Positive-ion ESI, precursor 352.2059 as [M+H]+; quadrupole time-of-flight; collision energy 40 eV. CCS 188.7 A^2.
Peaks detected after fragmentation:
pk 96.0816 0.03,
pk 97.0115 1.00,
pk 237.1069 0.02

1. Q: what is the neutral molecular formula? C18H29N3O2S
2. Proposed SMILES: C1CN(Cc2cccs2)CCC1CNC(=O)NC1CCOC(C)C1
